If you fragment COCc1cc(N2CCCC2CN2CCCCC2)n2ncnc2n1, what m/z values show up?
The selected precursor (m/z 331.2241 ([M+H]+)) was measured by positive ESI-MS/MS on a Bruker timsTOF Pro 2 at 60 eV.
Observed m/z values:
m/z;интенсивность
120.081;751
124.113;541
133.052;400
161.071;508
186.078;370
192.089;857
215.117;999
246.136;475
